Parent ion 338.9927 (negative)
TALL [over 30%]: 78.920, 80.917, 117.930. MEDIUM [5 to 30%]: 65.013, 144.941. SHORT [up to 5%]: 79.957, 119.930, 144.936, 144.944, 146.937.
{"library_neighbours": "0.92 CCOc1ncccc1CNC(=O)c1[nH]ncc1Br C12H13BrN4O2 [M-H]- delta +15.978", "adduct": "[M-H]-", "formula": "C12H13BrN4OS", "fragments": "144.941 C3H2BrN2-; 78.920 Br-; 65.013 C3HN2-", "groups": "amide; pyrazole; thiazole; aryl bromide", "smiles": "O=C(NC1(c2nccs2)CCCC1)c1[nH]ncc1Br", "instrument": "Bruker timsTOF Pro 2", "collision_energy": "60 eV", "ccs": "170.3"}
